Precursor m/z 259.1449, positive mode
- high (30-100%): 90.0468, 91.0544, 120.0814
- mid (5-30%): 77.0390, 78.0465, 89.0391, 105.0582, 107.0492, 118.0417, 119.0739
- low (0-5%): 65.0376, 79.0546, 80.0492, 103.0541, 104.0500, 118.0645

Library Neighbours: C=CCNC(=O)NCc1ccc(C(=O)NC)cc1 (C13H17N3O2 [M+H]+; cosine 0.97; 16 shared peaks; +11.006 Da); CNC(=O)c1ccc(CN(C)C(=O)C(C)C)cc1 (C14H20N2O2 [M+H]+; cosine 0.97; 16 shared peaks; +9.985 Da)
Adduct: [M+H-H2O]+
Formula: C15H20N2O3
Fragments: 120.0814 C8H10N+, 91.0544 C7H7+, 90.0468 C7H6+, 89.0391 C7H5+, 77.0390 C6H5+
Diagnostic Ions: 91.0544 = benzyl/tropylium; 77.0390 = phenyl
Smiles: CNC(=O)c1ccc(CNC(=O)C2CC(C)(O)C2)cc1
Name: 4-{[(3-hydroxy-3-methylcyclobutyl)formamido]methyl}-N-methylbenzamide
Instrument: Bruker timsTOF Pro 2
Collision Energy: 60 eV
Ccs: 175.6
